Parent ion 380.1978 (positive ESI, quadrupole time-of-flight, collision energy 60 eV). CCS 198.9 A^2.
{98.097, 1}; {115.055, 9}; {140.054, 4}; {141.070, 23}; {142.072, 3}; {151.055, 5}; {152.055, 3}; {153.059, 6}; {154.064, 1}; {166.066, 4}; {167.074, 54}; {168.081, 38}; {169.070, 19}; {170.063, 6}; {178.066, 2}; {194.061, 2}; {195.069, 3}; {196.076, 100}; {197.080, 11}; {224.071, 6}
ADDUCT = [M+H]+
CANDIDATE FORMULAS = C17H28F3N3OS (0.0 ppm), C22H25N3O3 (+2.5 ppm), C14H26F5N3O3 (+2.9 ppm), C20H27F2N3S (+3.0 ppm); 56 CHNOPSFCl formulas within 10 ppm
FORMULA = C22H25N3O3
FRAGMENTS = 224.071 C14H10NO2+; 196.076 C13H10NO+; 168.081 C12H10N+; 167.074 C12H9N+; 153.059 C11H7N+
GROUPS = amide, benzene ring, pyridine, piperidine
SMILES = CC(=O)NCC1CCCN(C(=O)c2cncc(-c3ccc4c(c3)CCO4)c2)C1
